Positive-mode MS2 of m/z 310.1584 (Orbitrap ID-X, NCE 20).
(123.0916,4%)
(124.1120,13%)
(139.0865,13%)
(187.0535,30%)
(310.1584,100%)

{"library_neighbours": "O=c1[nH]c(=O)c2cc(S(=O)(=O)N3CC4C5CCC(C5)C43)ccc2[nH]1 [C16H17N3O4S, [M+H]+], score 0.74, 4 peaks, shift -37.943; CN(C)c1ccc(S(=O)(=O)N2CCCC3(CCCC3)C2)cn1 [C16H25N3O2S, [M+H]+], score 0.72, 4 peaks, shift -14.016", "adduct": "[M+H]+", "formula": "C15H23N3O2S", "precursor_ion": "C15H24N3O2S+", "fragments": "187.0535 C7H11N2O2S+, 124.1120 C8H14N+, 123.0916 C7H11N2+", "smiles": "CN(C)c1ccc(S(=O)(=O)N2CCCC2C2CCC2)cn1"}
